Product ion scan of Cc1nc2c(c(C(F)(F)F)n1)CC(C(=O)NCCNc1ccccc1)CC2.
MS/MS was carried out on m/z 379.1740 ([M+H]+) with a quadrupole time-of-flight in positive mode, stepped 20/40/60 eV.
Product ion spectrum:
peak_mz:120.081, RelativeIntensity:22; peak_mz:154.047, RelativeIntensity:31; peak_mz:174.053, RelativeIntensity:42, ion:C8H7F3N+; peak_mz:195.074, RelativeIntensity:183; peak_mz:200.057, RelativeIntensity:26, ion:C9H7F3N2+; peak_mz:215.081, RelativeIntensity:322, ion:C10H10F3N2+; peak_mz:222.084, RelativeIntensity:45; peak_mz:225.084, RelativeIntensity:35, ion:C11H11F2N2O+; peak_mz:238.079, RelativeIntensity:33, ion:C11H10F2N3O+; peak_mz:266.111, RelativeIntensity:76, ion:C13H14F2N3O+; peak_mz:286.117, RelativeIntensity:999, ion:C13H15F3N3O+; peak_mz:362.149, RelativeIntensity:61, ion:C19H19F3N3O+; peak_mz:379.174, RelativeIntensity:191, ion:C19H22F3N4O+
CCS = 184.8
